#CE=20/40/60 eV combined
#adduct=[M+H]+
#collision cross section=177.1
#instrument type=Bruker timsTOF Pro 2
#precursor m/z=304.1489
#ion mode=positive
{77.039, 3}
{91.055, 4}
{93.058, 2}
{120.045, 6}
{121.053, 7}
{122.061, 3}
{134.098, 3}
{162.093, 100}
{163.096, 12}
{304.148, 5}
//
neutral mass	303.1405
precursor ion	C16H22N3OS+
formula	C16H21N3OS
smiles	Cc1sc(NC(=O)c2cc(C)n(C3CC3)c2C)nc1CC
